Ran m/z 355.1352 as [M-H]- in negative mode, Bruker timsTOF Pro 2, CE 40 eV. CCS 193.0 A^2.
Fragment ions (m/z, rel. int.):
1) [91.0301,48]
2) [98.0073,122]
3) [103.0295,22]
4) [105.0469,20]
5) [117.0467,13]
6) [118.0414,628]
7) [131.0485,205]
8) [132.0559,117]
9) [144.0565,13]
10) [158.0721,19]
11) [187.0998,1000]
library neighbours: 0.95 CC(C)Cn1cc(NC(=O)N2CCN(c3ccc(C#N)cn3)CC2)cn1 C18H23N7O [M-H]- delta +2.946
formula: C17H20N6OS
fragments: 187.0998 C10H11N4-, 132.0559 C7H6N3-, 118.0414 C6H4N3-, 98.0073 C4H4NS-, 91.0301 C5H3N2-
smiles: Cc1csc(C(C)NC(=O)N2CCN(c3ccc(C#N)cn3)CC2)n1
